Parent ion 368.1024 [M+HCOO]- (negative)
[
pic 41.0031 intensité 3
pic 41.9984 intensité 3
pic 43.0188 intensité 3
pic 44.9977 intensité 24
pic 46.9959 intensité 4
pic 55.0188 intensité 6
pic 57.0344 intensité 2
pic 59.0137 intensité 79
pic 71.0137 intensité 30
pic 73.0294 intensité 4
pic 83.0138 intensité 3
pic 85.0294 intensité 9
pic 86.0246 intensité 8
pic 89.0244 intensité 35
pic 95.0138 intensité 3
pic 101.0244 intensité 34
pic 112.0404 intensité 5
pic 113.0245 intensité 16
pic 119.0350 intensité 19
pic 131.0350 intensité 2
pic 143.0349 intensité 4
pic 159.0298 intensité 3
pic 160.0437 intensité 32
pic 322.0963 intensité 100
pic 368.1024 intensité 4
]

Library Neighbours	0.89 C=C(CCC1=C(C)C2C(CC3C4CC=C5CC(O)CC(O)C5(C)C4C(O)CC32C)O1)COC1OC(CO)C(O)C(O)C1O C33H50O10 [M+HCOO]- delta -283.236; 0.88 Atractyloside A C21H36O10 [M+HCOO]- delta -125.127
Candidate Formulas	C8H18ClN9OS (-0.5 ppm), C12H21NO7S (+1.0 ppm), C13H14F5N3O (-4.7 ppm); 28 CHNOPSFCl formulas within 5 ppm
Formula	C12H21NO7S
Fragments	322.0963 C12H20NO7S-; 89.0244 C3H5O3-; 59.0137 C2H3O2-
Neutral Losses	CH2O2 (formic acid from the adduct) to 322.0963
Diagnostic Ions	113.0245 = hexuronic-acid or hexose ring fragment; 59.0137 = acetate or sugar cross-ring ion
Class	Lipids and lipid-like molecules / Fatty Acyls
Name	Entadamide-a-beta-d-glucopyranoside
Smiles	CSC=CC(=O)NCCOC1OC(CO)C(O)C(O)C1O
Reported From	Entada rheedei, Entada phaseoloides
Instrument	Orbitrap ID-X, MSn scans merged into one pseudo-MS2
Collision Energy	stepped or merged NCE 15/20/40/60
